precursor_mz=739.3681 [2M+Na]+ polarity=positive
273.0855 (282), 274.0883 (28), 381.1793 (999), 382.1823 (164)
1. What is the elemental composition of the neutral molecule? C20H26N2O4
2. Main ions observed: 381.1793 C20H26N2NaO4+; 273.0855 C12H14N2NaO4+
3. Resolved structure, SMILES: O=C1C2C3CCC(O3)C2C(=O)N1CCC(=O)N1CC(C2CC2)C1C1CC1
4. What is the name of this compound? 4-[3-(2,3-dicyclopropylazetidin-1-yl)-3-oxopropyl]-10-oxa-4-azatricyclo[5.2.1.0,2,6]decane-3,5-dione
5. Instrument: Bruker timsTOF Pro 2
6. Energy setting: 60 eV
7. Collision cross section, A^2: 269.8
